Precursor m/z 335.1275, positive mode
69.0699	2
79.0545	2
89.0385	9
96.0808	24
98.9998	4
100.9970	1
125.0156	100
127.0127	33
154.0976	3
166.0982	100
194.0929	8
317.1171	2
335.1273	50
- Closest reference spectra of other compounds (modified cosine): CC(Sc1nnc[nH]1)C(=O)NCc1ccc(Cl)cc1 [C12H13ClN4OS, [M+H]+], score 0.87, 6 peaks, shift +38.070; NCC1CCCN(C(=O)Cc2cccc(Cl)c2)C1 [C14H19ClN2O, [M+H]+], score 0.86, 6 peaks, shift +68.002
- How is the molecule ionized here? [M+H]+
- Deduce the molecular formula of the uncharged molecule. C16H19ClN4O2
- For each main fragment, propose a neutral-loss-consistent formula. 194.0929 C9H12N3O2+; 166.0982 C8H12N3O+; 154.0976 C7H12N3O+; 125.0156 C7H6Cl+; 89.0385 C7H5+
- Diagnostic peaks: 125.0156 = chlorobenzyl
- Which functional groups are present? amide; benzene ring; aryl chloride
- Translate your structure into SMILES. n1(CC(=O)NCc2ccccc2Cl)nc2n(c1=O)CCCCC2
- Instrument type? Bruker timsTOF Pro 2
- Collision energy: 20/40/60 eV combined
- CCS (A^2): 179.9
